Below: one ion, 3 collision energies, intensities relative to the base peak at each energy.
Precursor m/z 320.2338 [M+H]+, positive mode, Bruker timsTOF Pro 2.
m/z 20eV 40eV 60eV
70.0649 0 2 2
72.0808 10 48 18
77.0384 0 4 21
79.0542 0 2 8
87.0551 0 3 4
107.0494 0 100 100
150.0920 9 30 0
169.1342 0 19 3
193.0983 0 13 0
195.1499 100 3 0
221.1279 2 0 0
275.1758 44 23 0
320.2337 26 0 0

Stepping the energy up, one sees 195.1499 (C11H19N2O+) lose its lead to 107.0494 (C7H7O+).
Q: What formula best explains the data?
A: C18H29N3O2
Q: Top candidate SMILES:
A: CN(C)CCN(Cc1cccc(O)c1)C(=O)NCC1CCCC1
Q: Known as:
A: 3-(cyclopentylmethyl)-1-[2-(dimethylamino)ethyl]-1-[(3-hydroxyphenyl)methyl]urea
